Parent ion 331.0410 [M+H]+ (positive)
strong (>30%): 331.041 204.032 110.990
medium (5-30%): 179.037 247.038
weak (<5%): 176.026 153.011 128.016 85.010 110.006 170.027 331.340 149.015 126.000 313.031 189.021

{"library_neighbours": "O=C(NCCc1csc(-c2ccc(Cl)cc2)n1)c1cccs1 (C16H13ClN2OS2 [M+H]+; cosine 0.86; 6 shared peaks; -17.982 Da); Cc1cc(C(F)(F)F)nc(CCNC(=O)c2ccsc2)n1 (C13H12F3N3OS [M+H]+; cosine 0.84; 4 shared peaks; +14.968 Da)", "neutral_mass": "330.0342", "formula": "C15H11ClN4OS", "fragments": "247.038 C11H8ClN4O+, 204.032 C10H7ClN3+, 179.037 C9H8ClN2+, 153.011 C6H5N2OS+, 128.016 C5H6NOS+, 110.990 C5H3OS+", "smiles": "O=C(NN=Cc1cn[nH]c1-c1ccc(Cl)cc1)c1cccs1", "instrument": "Orbitrap ID-X", "collision_energy": "NCE 20"}
